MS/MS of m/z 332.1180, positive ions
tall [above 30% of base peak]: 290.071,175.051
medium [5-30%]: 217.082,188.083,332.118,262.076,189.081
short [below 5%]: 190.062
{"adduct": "[M+H]+", "formula": "C15H17N5O2S", "precursor_ion": "C15H18N5O2S+", "rdbe": "10", "smiles": "CCCc1noc2nc(CC)cc(C(=O)N(C)c3nncs3)c12", "instrument": "Bruker timsTOF Pro 2", "collision_energy": "20 eV", "ccs": "173.1"}
